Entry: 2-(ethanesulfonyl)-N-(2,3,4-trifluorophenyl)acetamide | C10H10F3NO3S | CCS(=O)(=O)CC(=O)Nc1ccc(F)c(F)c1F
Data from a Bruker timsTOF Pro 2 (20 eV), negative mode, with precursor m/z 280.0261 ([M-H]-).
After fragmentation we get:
63.964; 3 | 78.987; 64 | 107.018; 100 | 132.996; 4 | 167.018; 4 | 168.026; 2
172.002; 10 | 260.020; 23 | 280.027; 22
CCS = 152.5
